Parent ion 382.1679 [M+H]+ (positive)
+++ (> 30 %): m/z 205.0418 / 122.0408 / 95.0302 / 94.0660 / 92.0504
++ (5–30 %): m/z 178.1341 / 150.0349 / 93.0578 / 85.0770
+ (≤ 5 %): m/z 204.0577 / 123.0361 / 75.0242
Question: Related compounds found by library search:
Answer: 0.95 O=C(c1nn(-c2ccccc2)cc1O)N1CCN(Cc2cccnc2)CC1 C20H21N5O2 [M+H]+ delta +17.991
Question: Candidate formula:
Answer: C20H20FN5O2
Question: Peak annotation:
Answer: 205.0418 C10H6FN2O2+, 204.0577 C10H7FN3O+, 178.1341 C10H16N3+, 95.0302 C6H4F+, 85.0770 C4H9N2+
Question: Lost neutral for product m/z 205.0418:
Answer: C10H15N3
Question: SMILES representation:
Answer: O=C(c1nn(-c2ccc(F)cc2)cc1O)N1CCN(Cc2cccnc2)CC1
Question: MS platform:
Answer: Bruker timsTOF Pro 2
Question: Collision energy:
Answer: 60 eV
Question: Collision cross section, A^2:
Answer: 189.1
